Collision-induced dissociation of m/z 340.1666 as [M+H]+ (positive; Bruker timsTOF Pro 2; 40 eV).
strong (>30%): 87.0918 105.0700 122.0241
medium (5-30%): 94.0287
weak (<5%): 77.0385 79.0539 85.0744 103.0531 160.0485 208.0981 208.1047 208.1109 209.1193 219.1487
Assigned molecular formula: C19H21N3O3. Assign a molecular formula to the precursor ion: C19H22N3O3+. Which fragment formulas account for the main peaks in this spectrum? 122.0241 C6H4NO2+; 105.0700 C8H9+; 87.0918 C4H11N2+. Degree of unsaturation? 11. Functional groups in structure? amide, benzene ring, pyridine, piperazine. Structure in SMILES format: Cc1cccc(CC(=O)N2CCN(C(=O)c3ccc(=O)[nH]c3)CC2)c1. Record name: 5-{4-[2-(3-methylphenyl)acetyl]piperazine-1-carbonyl}-1,2-dihydropyridin-2-one.
